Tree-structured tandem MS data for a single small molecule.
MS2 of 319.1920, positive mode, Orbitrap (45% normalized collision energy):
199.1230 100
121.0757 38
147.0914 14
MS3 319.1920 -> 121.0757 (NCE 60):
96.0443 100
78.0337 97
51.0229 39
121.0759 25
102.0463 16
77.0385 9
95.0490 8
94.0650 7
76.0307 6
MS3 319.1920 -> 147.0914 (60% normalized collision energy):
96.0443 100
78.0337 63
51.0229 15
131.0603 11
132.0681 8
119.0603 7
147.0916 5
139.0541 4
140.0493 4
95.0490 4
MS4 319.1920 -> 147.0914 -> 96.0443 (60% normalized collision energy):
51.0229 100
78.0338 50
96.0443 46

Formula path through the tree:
C20H23N4+ -(C13H14N2)-> C7H9N2+
C20H23N4+ -(C11H12N2)-> C9H11N2+
Question: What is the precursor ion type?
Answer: [M+H]+
Question: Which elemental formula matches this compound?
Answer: C20H22N4
Question: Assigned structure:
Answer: Cc1ccc2cc(C)c(N3CCN(c4ccccn4)CC3)nc2c1
